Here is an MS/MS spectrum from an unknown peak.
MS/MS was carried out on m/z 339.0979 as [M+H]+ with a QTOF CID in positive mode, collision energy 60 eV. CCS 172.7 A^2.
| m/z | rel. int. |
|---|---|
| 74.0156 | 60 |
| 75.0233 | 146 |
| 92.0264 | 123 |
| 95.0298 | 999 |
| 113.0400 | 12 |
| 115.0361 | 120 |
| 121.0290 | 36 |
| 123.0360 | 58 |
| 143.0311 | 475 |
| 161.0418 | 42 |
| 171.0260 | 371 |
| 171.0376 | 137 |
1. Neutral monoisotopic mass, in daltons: 338.0901
2. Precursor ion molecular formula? C16H17F2N2O2S+
3. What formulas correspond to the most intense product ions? 143.0311 C7H5F2O+; 121.0290 C7H5O2+; 115.0361 C6H5F2+; 75.0233 C6H3+; 74.0156 C6H2+
4. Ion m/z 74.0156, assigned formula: C6H2+
5. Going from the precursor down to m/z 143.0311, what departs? C9H12N2OS
6. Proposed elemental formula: C16H16F2N2O2S
7. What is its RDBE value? 9
8. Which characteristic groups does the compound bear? amide; benzene ring; piperidine; thiazole
9. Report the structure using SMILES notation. C1(c2nccs2)CCN(C(=O)c2cccc(OC(F)F)c2)CC1
